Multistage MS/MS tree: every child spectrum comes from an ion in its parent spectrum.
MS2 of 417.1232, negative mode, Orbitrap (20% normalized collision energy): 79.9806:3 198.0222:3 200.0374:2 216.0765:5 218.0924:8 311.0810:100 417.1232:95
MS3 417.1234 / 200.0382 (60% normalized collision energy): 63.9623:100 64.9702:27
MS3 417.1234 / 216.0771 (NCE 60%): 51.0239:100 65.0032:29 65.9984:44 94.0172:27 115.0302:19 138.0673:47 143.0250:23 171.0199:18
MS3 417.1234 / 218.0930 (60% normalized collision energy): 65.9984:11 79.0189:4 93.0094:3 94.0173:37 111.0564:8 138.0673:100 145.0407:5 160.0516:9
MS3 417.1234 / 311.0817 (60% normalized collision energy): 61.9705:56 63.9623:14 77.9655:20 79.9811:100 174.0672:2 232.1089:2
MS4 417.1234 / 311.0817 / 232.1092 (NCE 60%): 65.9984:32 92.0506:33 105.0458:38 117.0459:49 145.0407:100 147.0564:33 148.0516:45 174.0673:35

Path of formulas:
C19H21N4O5S-, minus C11H11N3O2 gives C8H10NO3S-
C19H21N4O5S-, minus C8H11NO3S gives C11H10N3O2-
C19H21N4O5S-, minus C8H9NO3S gives C11H12N3O2-
C19H21N4O5S-, minus C7H6O gives C12H15N4O4S-
1. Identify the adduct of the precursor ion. [M-H]-
2. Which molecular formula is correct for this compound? C19H22N4O5S
3. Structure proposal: c1(OC)ccccc1CNS(=O)(=O)c1cc(-c2[nH]ncc2C(=O)N(C)C)oc1C
4. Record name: 5-(4-{[(2-METHOXYPHENYL)METHYL]SULFAMOYL}-5-METHYLFURAN-2-YL)-N,N-DIMETHYL-1H-PYRAZOLE-4-CARBOXAMIDE
